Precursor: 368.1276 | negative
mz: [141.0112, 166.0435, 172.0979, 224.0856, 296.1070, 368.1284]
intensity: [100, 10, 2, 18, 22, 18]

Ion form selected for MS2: [M-H]-. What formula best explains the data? C18H24ClNO5. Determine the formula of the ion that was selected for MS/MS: C18H23ClNO5-. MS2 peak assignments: 296.1070 C15H19ClNO3-, 224.0856 C12H15ClNO-, 166.0435 C9H9ClN-, 141.0112 C7H6ClO-. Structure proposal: Cc1cc(OC(C)C(=O)N(CCC(=O)O)C2CCOCC2)ccc1Cl. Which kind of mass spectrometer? Bruker timsTOF Pro 2. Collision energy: 20/40/60 eV combined. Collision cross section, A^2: 189.1.
